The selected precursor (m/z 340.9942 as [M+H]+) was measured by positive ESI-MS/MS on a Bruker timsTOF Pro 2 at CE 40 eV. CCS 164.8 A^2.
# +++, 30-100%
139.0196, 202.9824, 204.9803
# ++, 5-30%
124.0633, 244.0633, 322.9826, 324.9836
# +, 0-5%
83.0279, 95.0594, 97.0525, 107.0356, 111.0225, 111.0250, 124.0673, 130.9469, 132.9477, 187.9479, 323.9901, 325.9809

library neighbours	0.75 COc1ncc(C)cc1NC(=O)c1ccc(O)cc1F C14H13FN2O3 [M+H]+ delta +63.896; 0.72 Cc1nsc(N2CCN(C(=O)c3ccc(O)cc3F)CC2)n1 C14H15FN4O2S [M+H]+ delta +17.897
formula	C13H10BrFN2O3
fragments	322.9826 C13H9BrFN2O2+, 244.0633 C13H9FN2O2+, 139.0196 C7H4FO2+, 124.0633 C6H8N2O+
rdbe	9
smiles	Cn1cc(Br)c(=O)c(NC(=O)c2ccc(O)cc2F)c1
